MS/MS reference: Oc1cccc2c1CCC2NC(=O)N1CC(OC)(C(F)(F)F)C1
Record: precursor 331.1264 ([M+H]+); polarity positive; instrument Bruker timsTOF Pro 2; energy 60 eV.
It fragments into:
# Peak m/z | intensity | Annotation
77.039 | 21 | C6H5+
79.054 | 28 | C6H7+
103.054 | 22 | C8H7+
104.031 | 18 | C4H4F2N+
105.070 | 100 | C8H9+
115.055 | 14 | C9H7+
133.065 | 63 | 
Collision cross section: 171.5
